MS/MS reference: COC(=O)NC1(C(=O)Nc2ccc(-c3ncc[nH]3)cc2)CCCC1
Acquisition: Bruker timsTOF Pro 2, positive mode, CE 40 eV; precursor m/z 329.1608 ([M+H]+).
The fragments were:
76.0407:0.04 C2H6NO2+
95.0499:0.03 C6H7O+
110.0611:0.02 C6H8NO+
142.0873:0.16 C7H12NO2+
158.0720:0.03 C9H8N3+
159.0798:0.02
160.0878:0.45 C9H10N3+
161.0716:0.11 C9H9N2O+
186.0671:0.50 C10H8N3O+
218.0932:0.09
226.1343:1.00 C14H16N3+
254.1300:0.28 C15H16N3O+
297.1357:0.15 C16H17N4O2+
329.1612:0.02 C17H21N4O3+
